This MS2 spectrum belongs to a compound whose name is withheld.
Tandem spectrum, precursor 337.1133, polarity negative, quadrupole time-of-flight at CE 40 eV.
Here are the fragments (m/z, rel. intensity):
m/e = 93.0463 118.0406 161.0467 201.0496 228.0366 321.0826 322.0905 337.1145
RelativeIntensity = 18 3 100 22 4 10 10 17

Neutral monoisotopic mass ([M-H]-): 337.1133 + 1.0073 = 338.1206 Da
How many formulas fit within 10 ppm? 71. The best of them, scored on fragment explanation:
C18H18N4OS +1.3 ppm, 98%
C10H14N10O4 +1.9 ppm, 98%
C15H19FN4O2S -2.1 ppm, 98%
C15H16F2N4O3 +4.5 ppm, 98%
Both C18H18N4OS and C10H14N10O4 account for the product ions equally. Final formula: C18H18N4OS (+1.3 ppm, RDBE 12).
Top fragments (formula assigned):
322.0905 C17H14N4OS-, loss of a methyl radical (CH3)
321.0826 C17H13N4OS-, loss of CH4
228.0366 C12H8N2OS-, loss of C6H9N2
201.0496 C11H9N2S-, loss of C7H8N2O
93.0463 C5H5N2-, loss of C13H12N2OS
Assigned: 3-methyl-N-[4-phenyl-5-(propan-2-yl)-1,3-thiazol-2-yl]pyridazine-4-carboxamide / C18H18N4OS / Cc1nnccc1C(=O)Nc1nc(-c2ccccc2)c(C(C)C)s1
